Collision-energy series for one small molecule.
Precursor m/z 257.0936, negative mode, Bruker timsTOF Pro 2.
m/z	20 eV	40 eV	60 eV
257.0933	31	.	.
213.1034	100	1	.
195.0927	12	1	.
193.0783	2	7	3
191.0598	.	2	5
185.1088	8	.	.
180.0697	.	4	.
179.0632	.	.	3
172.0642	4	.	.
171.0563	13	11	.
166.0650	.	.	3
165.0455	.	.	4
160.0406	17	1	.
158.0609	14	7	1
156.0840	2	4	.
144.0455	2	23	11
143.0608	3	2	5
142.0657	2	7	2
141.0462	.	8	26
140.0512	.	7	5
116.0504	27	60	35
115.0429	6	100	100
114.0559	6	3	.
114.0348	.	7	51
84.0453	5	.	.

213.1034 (C13H13N2O-) dominates at low energy and 115.0429 (C8H5N-) at high energy.
adduct	[M-H]-
formula	C14H14N2O3
smiles	c1c[nH]c2cccc(C(=O)N(CC=C)CC(=O)O)c12
name	2-[1-(1H-indol-4-yl)-N-(prop-2-en-1-yl)formamido]acetic acid
